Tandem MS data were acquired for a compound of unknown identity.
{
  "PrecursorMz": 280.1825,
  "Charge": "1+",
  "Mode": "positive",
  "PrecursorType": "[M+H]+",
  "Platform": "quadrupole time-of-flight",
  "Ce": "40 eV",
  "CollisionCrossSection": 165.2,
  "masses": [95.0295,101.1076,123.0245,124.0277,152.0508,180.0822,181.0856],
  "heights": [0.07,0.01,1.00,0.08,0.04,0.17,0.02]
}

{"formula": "C15H22FN3O", "smiles": "CN1CCN(CCCNC(=O)c2cccc(F)c2)CC1"}
